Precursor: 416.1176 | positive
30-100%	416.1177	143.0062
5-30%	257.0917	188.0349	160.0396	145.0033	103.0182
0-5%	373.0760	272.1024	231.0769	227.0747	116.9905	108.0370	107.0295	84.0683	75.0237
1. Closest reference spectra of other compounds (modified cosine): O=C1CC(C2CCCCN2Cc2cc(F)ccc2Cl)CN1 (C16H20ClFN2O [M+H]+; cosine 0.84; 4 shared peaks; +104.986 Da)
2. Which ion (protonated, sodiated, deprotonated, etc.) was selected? [M+H]+
3. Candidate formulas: C21H19ClFN3O3 (+1.0 ppm), C13H20ClF6N3O3 (+1.4 ppm), C10H17F3N9O4P (+2.4 ppm), C9H25Cl2FN7O4P (+8.8 ppm); 202 CHNOPSFCl formulas within 10 ppm
4. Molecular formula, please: C21H19ClFN3O3
5. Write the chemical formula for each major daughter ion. 188.0349 C10H6NO3+, 143.0062 C7H5ClF+, 103.0182 C7H3O+
6. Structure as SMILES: c1(C(=O)N2CCN(Cc3c(F)cccc3Cl)CC2)ccc2c(c1)C(=O)N(C)C2=O
7. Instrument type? Bruker timsTOF Pro 2
8. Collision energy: 20/40/60 eV combined
9. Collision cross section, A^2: 203.7
